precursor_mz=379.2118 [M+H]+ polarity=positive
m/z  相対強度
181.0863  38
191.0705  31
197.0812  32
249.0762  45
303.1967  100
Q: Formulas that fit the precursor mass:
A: C17H26F4N4O (+0.7 ppm), C21H30O6 (+0.8 ppm), C22H34OS2 (-1.5 ppm), C15H31F4N2O2P (-3.7 ppm), C15H26N10S (-4.6 ppm); 28 CHNOPSFCl formulas within 5 ppm
Q: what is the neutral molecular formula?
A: C21H30O6
Q: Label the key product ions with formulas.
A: 303.1967 C19H27O3+, 249.0762 C13H13O5+, 197.0812 C10H13O4+, 191.0705 C11H11O3+, 181.0863 C10H13O3+
Q: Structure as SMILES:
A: C(=O)(O)C(=CC1=C(C)C(=O)C(OC)=C(OC)C1=O)CCCCCCCCC
Q: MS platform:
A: Orbitrap ID-X
Q: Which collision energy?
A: 20% (normalized)
